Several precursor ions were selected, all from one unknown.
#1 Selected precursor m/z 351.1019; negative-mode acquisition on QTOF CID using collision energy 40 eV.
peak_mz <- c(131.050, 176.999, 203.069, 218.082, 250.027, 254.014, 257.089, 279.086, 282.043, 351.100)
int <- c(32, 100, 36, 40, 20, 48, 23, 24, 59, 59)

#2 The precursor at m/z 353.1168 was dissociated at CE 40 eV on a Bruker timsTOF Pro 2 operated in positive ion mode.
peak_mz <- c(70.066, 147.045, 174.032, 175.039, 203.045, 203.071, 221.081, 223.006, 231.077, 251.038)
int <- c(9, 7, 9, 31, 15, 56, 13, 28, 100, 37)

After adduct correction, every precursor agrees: 352.1092 from 351.1019 as [M-H]-, 352.1095 from 353.1168 as [M+H]+.
Deduce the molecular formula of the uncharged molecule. C16H20N2O5S
Interpreted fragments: from the [M-H]- precursor, 282.043 C12H12NO5S-, 254.014 C10H8NO5S-, 131.050 C9H7O-
Structure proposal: CCOC(=O)c1oc2ccc(S(=O)(=O)NC3CCNC3)cc2c1C
What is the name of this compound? ethyl 3-methyl-5-[(pyrrolidin-3-yl)sulfamoyl]-1-benzofuran-2-carboxylate
